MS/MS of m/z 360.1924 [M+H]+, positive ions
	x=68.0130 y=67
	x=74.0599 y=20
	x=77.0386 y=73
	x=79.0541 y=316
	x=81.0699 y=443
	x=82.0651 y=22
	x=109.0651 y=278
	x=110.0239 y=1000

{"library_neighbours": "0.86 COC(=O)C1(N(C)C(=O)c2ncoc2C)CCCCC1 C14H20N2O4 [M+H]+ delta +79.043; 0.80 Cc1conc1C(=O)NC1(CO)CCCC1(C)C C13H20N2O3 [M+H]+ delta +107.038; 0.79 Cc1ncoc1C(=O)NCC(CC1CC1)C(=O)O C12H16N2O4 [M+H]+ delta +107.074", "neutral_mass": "359.1845", "candidate_formulas": "C10H27FN7O4P (+1.4 ppm), C19H25N3O4 (+1.7 ppm), C12H22FN9O3 (+6.0 ppm), C24H25NO2 (-9.5 ppm); 50 CHNOPSFCl formulas within 10 ppm", "formula": "C19H25N3O4", "smiles": "Cc1ocnc1C(=O)N1CCC2(C1)CN(C(=O)C1C3CCCC31)CCO2", "instrument": "Bruker timsTOF Pro 2", "collision_energy": "60 eV", "ccs": "183.1"}
